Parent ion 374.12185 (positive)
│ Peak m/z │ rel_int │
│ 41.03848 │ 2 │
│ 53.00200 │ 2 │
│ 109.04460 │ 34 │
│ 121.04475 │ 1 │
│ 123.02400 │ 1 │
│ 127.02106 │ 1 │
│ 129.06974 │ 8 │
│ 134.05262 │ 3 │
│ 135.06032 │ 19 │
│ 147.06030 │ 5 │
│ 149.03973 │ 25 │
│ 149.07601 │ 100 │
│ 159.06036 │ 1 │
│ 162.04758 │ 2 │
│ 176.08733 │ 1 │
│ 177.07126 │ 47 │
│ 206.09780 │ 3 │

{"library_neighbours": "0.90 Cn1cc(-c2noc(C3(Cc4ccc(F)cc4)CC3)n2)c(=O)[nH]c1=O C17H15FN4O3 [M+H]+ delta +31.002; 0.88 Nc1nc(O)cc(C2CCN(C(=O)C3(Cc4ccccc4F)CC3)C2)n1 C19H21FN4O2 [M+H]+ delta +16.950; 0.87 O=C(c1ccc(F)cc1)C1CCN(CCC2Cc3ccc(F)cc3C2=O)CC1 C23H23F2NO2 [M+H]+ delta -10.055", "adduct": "[M+H]+", "formula": "C20H20FNO3S", "precursor_ion": "C20H21FNO3S+", "class": "Thienopyridines", "smiles": "CC(=O)Oc1cc2c(s1)CCN(C(C(=O)C1CC1)c1ccccc1F)C2", "name": "Prasugrel", "instrument": "Orbitrap ID-X", "collision_energy": "NCE 60"}
